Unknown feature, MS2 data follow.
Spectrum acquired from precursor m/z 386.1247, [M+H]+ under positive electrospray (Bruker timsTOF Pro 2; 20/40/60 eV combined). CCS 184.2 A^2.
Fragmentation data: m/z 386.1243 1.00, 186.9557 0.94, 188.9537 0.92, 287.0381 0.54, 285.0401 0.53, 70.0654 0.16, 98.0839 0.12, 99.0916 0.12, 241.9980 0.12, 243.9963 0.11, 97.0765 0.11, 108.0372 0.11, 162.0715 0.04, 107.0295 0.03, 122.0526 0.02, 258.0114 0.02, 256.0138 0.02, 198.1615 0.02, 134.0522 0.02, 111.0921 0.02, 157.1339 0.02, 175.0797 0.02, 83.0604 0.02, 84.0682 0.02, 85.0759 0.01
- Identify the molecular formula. C17H25BrFN3O
- Write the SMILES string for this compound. CCC(C)NC(=O)CN1CCN(Cc2ccc(Br)cc2F)CC1
